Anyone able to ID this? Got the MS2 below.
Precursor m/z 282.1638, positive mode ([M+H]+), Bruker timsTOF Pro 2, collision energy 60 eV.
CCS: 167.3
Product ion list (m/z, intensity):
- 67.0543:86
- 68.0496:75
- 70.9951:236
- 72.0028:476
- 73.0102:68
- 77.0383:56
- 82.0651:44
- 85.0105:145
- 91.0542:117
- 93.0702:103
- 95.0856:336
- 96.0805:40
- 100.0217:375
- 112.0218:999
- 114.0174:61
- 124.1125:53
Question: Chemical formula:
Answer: C14H23N3OS
Question: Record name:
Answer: 3-cyclohexyl-3-{[(4-methyl-1,3-thiazol-2-yl)methyl]amino}propanamide
Question: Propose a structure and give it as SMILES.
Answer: Cc1csc(CNC(CC(N)=O)C2CCCCC2)n1
